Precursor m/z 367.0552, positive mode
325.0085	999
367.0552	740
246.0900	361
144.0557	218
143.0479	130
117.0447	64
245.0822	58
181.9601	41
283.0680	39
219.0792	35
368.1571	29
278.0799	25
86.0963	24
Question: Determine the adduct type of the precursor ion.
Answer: [M+H]+
Question: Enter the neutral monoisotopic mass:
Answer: 366.0480
Question: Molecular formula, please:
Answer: C18H15BrN4
Question: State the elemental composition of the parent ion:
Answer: C18H16BrN4+
Question: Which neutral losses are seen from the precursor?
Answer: C3H6 (propene) to 325.0085
Question: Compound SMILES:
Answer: c12nc3ccccc3nc1nc(-c1ccc(Br)cc1)n2CCC
Question: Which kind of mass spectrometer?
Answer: Orbitrap ID-X
Question: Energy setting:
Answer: stepped or merged NCE 20/45/60
